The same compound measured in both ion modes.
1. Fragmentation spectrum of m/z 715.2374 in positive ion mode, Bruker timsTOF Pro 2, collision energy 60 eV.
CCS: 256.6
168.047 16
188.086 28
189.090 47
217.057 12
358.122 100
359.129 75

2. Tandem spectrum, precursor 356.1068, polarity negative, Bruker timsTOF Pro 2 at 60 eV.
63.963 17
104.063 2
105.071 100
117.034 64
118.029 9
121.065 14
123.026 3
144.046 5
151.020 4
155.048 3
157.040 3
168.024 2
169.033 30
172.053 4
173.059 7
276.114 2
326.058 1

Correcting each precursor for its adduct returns 357.1151 from 715.2374 as [2M+H]+, 357.1141 from 356.1068 as [M-H]-.
1. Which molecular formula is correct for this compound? C18H19N3O3S
2. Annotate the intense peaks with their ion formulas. from the [M-H]- precursor, 169.033 C8H9O2S-, 144.046 C9H6NO-, 105.071 C8H9-, 63.963 O2S-
3. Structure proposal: COc1ccccc1-c1cc(NS(=O)(=O)c2ccc(C)cc2C)[nH]n1
